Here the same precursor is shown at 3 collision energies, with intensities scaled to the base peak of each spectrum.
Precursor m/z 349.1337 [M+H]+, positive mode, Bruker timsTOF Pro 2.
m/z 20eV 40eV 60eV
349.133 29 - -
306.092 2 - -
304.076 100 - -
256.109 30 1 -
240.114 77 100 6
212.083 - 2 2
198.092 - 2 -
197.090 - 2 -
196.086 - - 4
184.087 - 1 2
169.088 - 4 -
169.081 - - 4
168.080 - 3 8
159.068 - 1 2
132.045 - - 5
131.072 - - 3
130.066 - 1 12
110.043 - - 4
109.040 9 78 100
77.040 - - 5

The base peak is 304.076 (C14H14N3O3S+) when the collision energy is low and 109.040 (C5H5N2O+) when it is high.
FORMULA	C16H20N4O3S
NAME	N,N-dimethyl-1-(1-methyl-1H-pyrazole-5-carbonyl)-1,2,3,4-tetrahydroquinoline-6-sulfonamide
SMILES	CN(C)S(=O)(=O)c1ccc2c(c1)CCCN2C(=O)c1ccnn1C
